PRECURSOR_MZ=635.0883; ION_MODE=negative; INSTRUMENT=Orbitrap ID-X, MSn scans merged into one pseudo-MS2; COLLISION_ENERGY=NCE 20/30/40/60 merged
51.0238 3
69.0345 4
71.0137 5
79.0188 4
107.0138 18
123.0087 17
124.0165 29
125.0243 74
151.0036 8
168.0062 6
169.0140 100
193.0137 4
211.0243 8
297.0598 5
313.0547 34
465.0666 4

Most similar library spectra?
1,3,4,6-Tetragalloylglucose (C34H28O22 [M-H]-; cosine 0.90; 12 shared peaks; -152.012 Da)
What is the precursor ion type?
[M-H]-
Top-ranked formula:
C27H24O18
Annotated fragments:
313.0547 C13H13O9-, 169.0140 C7H5O5-, 125.0243 C6H5O3-, 124.0165 C6H4O3-, 107.0138 C6H3O2-
NP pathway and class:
Shikimates and Phenylpropanoids; Phenolic acids (C6-C1); Gallotannins
State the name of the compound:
1,2,6-Trigalloylglucose
Resolved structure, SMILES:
O=C(OCC1OC(OC(=O)c2cc(O)c(O)c(O)c2)C(OC(=O)c2cc(O)c(O)c(O)c2)C(O)C1O)c1cc(O)c(O)c(O)c1
Documented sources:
Punica granatum, Juglans mandshurica, among others
